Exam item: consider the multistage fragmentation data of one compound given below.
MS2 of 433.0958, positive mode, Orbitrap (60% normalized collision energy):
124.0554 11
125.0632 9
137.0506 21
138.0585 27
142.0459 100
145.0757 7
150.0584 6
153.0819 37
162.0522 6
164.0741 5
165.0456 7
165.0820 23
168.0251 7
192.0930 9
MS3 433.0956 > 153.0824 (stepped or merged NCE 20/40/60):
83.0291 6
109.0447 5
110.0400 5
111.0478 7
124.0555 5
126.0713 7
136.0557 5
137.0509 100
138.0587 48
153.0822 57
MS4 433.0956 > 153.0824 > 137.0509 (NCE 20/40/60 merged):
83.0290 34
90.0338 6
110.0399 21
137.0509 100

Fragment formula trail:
C17H17F4N4O3S+ -(C9H7F3N2O3S)-> C8H10FN2+ -(CH4)-> C7H6FN2+
{"adduct": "[M+H]+", "formula": "C17H16F4N4O3S", "smiles": "CN1c2ccc(F)cc2N(CCNC(=O)Nc2ccccc2C(F)(F)F)S1(=O)=O"}
